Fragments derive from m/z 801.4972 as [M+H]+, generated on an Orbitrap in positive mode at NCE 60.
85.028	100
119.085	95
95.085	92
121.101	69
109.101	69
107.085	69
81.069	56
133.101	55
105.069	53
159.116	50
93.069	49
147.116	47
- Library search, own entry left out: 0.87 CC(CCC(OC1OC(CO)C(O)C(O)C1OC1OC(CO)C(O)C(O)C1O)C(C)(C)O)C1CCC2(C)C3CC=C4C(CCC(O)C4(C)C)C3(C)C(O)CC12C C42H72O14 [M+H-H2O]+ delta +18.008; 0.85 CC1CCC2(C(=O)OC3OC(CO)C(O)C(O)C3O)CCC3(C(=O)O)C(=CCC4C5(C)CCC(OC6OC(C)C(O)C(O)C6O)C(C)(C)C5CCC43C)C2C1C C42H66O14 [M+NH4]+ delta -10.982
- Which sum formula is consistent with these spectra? C42H72O14
- Identify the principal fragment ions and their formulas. 121.101 C9H13+; 119.085 C9H11+; 109.101 C8H13+; 95.085 C7H11+; 85.028 C4H5O2+
- Molecule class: Lipids and lipid-like molecules > Steroids and steroid derivatives > Steroidal glycosides
- Molecule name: Mogroside II-A2
- Annotated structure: CC(CCC(O)C(C)(C)O)C1CCC2(C)C3CC=C4C(CCC(OC5OC(COC6OC(CO)C(O)C(O)C6O)C(O)C(O)C5O)C4(C)C)C3(C)C(O)CC12C
